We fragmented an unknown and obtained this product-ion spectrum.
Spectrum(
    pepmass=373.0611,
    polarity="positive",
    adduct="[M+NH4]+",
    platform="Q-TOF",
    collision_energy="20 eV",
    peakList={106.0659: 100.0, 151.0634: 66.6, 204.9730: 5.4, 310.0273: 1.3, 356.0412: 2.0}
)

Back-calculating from [M+NH4]+, 373.0611 - 18.0338 yields a neutral mass of 355.0273 Da.
Mass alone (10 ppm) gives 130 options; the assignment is C15H14ClNO5S, error -2.4 ppm, RDBE 9.
Main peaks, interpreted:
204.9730 C7H6ClO3S+, loss of C8H12N2O2
106.0659 C7H8N+, loss of C8H10ClNO5S
Fragment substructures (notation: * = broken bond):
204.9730 *S(=O)(=O)c1ccc(Cl)c(OC)c1
106.0659 *Cc1ccc(N*)cc1
Solution: 2-[4-(4-chloro-3-methoxybenzenesulfonamido)phenyl]acetic acid (C15H14ClNO5S), SMILES COc1cc(S(=O)(=O)Nc2ccc(CC(=O)O)cc2)ccc1Cl.
